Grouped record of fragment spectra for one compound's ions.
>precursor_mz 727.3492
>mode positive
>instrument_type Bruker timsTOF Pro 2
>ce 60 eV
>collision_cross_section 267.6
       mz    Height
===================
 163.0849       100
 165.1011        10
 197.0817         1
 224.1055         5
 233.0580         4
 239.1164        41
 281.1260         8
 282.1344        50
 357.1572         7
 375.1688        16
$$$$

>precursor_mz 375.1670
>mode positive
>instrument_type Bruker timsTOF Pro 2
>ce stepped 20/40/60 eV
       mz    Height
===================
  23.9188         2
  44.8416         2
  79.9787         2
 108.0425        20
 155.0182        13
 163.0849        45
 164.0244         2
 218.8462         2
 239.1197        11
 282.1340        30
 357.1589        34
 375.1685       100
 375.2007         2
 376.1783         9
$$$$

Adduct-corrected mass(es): 352.1800 from 727.3492 as [2M+Na]+; 352.1778 from 375.1670 as [M+Na]+.
- Molecular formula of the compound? C21H24N2O3
- Key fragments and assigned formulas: from the [M+Na]+ precursor, 357.1589 C21H22N2NaO2+; 282.1340 C15H19N2NaO2+; 239.1197 C15H15N2O+; 163.0849 C7H12N2NaO+; 108.0425 C4H7NNaO+
- Assigned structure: NC(=O)CC1CCN(C(=O)C(Oc2ccccc2)c2ccccc2)CC1
